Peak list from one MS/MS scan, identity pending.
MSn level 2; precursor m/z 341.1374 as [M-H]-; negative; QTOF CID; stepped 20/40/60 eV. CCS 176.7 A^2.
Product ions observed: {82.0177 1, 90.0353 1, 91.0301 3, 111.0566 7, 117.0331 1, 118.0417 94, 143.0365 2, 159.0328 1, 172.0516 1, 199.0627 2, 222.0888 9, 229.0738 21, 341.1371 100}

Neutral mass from [M-H]-: 341.1374 + 1.0073 = 342.1447 Da.
Mass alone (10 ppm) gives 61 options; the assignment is C16H18N6O3, error +1.9 ppm, RDBE 11.
Interpreting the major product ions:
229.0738 C11H9N4O2-, loss of C5H8N2O
222.0888 C10H12N3O3-, loss of C6H5N3
118.0417 C6H4N3-, loss of C10H13N3O3
111.0566 C5H7N2O-, loss of C11H10N4O2
91.0301 C5H3N2-, loss of C11H14N4O3
Note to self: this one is c1(C(=O)NC2COCC2Oc2cnn(CC)c2)cnn2ccncc12, C16H18N6O3.
